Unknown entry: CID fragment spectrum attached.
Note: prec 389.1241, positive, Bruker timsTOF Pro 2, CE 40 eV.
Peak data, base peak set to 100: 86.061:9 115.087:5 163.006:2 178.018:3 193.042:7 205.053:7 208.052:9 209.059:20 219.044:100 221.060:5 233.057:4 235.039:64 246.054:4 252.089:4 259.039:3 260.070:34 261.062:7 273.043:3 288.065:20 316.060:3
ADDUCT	[M+H]+
FORMULA	C16H17ClN8O2
SMILES	Cc1nc(-c2ccc(NC(=O)c3cn(CC(=O)N(C)C)nn3)cc2Cl)n[nH]1
